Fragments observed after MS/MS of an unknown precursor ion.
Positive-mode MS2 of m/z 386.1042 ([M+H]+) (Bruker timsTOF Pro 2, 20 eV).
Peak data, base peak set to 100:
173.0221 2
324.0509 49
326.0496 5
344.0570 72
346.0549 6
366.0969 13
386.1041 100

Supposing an [M+H]+ ion, M works out to 386.1042 - 1.0073 = 385.0969 Da.
Taking C18H18F3NO3S from the 146 candidates at 10 ppm (+2.5 ppm error, RDBE 9).
Identify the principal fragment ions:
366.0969 C18H18F2NO3S+, loss of hydrogen fluoride (FH)
344.0570 C15H13F3NO3S+, loss of propene (C3H6)
326.0496 C15H11F3NO2S+, loss of C3H8O
324.0509 C15H12F2NO3S+, loss of C3H7F
Portions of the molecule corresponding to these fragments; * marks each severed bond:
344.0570 *N(C(=O)c1cccc(C(F)(F)F)c1)c1ccc(S(C)(=O)=O)cc1
Structure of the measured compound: N-(4-methanesulfonylphenyl)-N-(propan-2-yl)-3-(trifluoromethyl)benzamide, C18H18F3NO3S, CC(C)N(C(=O)c1cccc(C(F)(F)F)c1)c1ccc(S(C)(=O)=O)cc1.
